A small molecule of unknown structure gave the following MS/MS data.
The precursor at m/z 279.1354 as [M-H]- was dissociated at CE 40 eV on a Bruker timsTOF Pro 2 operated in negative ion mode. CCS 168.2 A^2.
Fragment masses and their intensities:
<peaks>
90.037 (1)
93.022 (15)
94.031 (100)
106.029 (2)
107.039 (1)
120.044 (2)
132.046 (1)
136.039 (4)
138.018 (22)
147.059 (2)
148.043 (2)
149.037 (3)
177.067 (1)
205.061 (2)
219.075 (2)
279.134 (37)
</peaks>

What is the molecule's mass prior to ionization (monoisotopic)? 280.1423. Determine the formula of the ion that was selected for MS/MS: C14H19N2O4-. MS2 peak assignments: 149.037 C7H5N2O2-; 136.039 C7H6NO2-; 94.031 C5H4NO-; 93.022 C5H3NO-. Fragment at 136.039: C7H6NO2-. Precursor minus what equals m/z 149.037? C7H14O2. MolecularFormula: C14H20N2O4. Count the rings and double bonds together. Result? 6. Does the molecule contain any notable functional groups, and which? amide; pyridine; morpholine. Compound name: 4-{2-[(propan-2-yloxy)methyl]morpholine-4-carbonyl}-1,2-dihydropyridin-2-one. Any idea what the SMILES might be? CC(C)OCC1CN(C(=O)c2cc[nH]c(=O)c2)CCO1.
